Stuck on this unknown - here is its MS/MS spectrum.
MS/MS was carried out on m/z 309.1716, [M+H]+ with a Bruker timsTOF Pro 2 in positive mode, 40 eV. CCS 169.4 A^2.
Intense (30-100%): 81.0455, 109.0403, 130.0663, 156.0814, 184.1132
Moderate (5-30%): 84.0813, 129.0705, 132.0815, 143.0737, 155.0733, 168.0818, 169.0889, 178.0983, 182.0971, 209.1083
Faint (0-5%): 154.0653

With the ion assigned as [M+H]+, the free molecule has mass 309.1716 - 1.0073 = 308.1643.
Candidate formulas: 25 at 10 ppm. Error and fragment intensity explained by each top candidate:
C15H21FN4O2 -1.7 ppm, 93%
C18H20N4O +2.0 ppm, 100%
C8H18F2N10O +3.3 ppm, 100%
C15H24N4OS -9.0 ppm, 93%
Parsimony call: C18H20N4O (+2.0 ppm, RDBE 11) beats C8H18F2N10O, which covers the fragments equally but needs more heteroatom kinds.
Fragments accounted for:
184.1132 C13H14N+, loss of C5H7N3O
182.0971 C13H12N+, loss of C5H9N3O
169.0889 C12H11N+, loss of C6H10N3O
156.0814 C11H10N+, loss of C7H11N3O
143.0737 C10H9N+, loss of C8H12N3O
130.0663 C9H8N+, loss of C9H13N3O
129.0705 C10H9+, loss of C8H12N4O
109.0403 C5H5N2O+, loss of C13H16N2
81.0455 C4H5N2+, loss of C14H16N2O
Output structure O=C(Cc1ncc[nH]1)N1CCCCC1c1cc2ccccc2[nH]1, formula C18H20N4O.
